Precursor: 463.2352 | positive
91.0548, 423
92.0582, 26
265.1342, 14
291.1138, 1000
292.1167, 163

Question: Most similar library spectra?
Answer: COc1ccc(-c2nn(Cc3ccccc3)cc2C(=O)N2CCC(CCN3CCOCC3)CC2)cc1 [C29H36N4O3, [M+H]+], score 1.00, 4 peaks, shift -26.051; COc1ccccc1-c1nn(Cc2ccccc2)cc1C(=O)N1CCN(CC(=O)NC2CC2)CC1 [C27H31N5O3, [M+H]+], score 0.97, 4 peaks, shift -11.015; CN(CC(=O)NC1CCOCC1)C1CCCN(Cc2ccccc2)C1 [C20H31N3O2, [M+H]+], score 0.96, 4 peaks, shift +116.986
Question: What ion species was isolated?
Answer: [M+H]+
Question: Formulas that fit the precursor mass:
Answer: C26H30N4O4 (+2.6 ppm), C13H32F2N10O4S (-3.8 ppm), C22H36ClFN2O5 (-3.8 ppm), C18H37F2N2O7P (-5.9 ppm), C19H30ClF3N8 (+9.8 ppm); 172 CHNOPSFCl formulas within 10 ppm
Question: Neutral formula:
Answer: C26H30N4O4
Question: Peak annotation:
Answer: 291.1138 C18H15N2O2+; 91.0548 C7H7+
Question: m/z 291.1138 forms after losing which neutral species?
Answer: C8H16N2O2
Question: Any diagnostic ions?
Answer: 91.0548 = benzyl/tropylium
Question: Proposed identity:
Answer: ethyl 4-[1-benzyl-3-(4-methoxyphenyl)-1H-pyrazole-4-amido]piperidine-1-carboxylate
Question: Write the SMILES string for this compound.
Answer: CCOC(=O)N1CCC(NC(=O)c2cn(Cc3ccccc3)nc2-c2ccc(OC)cc2)CC1
Question: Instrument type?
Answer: Bruker timsTOF Pro 2
Question: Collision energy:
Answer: 40 eV
Question: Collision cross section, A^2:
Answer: 213.9
